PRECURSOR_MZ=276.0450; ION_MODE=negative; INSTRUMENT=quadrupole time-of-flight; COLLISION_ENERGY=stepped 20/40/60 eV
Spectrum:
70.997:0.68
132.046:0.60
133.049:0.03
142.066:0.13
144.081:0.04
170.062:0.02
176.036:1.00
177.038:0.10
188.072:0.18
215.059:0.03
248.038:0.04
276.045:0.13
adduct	[M-H]-
formula	C12H11N3O3S
smiles	Cc1cc(C(=O)O)ccc1NC(=O)c1snnc1C
